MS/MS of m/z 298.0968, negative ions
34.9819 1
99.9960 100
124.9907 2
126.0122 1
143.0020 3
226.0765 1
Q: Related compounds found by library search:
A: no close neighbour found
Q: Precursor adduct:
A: [M-H]-
Q: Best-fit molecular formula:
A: C13H18ClN3O3
Q: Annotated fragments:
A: 99.9960 C4H3ClN-
Q: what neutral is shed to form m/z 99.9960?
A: C9H14N2O3
Q: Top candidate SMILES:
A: CCOC(=O)N1CCC(NC(=O)c2cc(Cl)c[nH]2)CC1
Q: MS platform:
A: Bruker timsTOF Pro 2
Q: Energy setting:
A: 60 eV
Q: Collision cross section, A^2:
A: 178.1
